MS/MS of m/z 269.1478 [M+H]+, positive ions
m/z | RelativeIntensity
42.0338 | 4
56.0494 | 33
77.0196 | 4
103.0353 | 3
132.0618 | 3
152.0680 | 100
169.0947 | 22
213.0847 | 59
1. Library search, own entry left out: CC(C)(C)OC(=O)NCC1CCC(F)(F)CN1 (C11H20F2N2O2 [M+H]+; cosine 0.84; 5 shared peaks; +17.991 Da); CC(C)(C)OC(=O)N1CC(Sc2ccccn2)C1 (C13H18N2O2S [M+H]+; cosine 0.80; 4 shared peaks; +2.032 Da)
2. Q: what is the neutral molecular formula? C11H19F3N2O2
3. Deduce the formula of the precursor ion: C11H20F3N2O2+
4. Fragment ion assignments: 213.0847 C7H12F3N2O2+, 169.0947 C6H12F3N2+, 152.0680 C6H9F3N+, 56.0494 C3H6N+, 42.0338 C2H4N+
5. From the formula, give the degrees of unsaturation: 2
6. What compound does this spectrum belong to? cis-3-(Boc-amino)-5-(trifluormethyl)piperidine
7. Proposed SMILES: CC(C)(C)OC(=O)NC1CNCC(C(F)(F)F)C1
8. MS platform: Orbitrap ID-X, MSn scans merged into one pseudo-MS2
9. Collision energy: stepped or merged NCE 15/20/40/60
